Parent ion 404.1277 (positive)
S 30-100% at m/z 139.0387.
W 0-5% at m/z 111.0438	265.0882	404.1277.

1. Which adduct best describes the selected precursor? [M+H]+
2. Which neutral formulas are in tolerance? C19H21N3O5S (+0.6 ppm), C11H25N5O7S2 (+2.2 ppm), C15H28F2NO3PS2 (-3.0 ppm), C16H19F2N3O7 (+3.3 ppm); 76 CHNOPSFCl formulas within 5 ppm
3. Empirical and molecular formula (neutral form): C19H21N3O5S
4. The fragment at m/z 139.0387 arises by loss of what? C12H15N3O2S
5. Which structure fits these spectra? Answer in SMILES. CCCc1cnc2c(c1SCc1ccc(C(=O)OC)o1)c(=O)n(C)c(=O)n2C
6. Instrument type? Orbitrap ID-X
7. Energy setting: 20% (normalized)
